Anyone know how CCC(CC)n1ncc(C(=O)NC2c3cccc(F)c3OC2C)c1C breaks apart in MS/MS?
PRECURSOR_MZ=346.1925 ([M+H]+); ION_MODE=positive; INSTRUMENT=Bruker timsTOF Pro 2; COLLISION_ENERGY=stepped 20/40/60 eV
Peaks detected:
83.0600: 34 C4H7N2+; 103.0544: 14 C8H7+; 109.0399: 49 C5H5N2O+; 123.0607: 22 C8H8F+; 126.0664: 72 C5H8N3O+; 151.0555: 23 C9H8FO+; 276.1148: 100 C14H15FN3O2+; 346.1935: 78 C19H25FN3O2+
CCS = 191.2
